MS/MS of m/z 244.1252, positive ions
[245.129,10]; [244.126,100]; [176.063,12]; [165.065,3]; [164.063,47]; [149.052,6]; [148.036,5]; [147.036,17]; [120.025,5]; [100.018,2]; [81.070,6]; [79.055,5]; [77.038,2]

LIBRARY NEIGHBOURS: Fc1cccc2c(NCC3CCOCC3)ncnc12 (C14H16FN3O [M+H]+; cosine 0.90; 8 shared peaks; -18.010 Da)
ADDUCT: [M+H]+
NEUTRAL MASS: 243.1172
CANDIDATE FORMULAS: C11H15F2N3O (-1.6 ppm), C14H14FN3 (+3.1 ppm), C13H19ClFN (-4.5 ppm), C9H20F2NO2P (-8.4 ppm), C10H20ClF2NO (-9.2 ppm); 7 CHNOPSFCl formulas within 10 ppm
FORMULA: C14H14FN3
FRAGMENTS: 176.063 C9H7FN3+; 164.063 C8H7FN3+; 149.052 C8H6FN2+; 147.036 C8H4FN2+; 81.070 C6H9+
RDBE: 9
GROUPS: benzene ring, pyrimidine, aryl fluoride
SMILES: Fc1ccc2ncnc(NC3C4CCCC43)c2c1
NAME: N-[(1R,5S)-bicyclo[3.1.0]hexan-6-yl]-6-fluoroquinazolin-4-amine
INSTRUMENT: Bruker timsTOF Pro 2
COLLISION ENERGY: 20/40/60 eV combined
CCS: 157.9
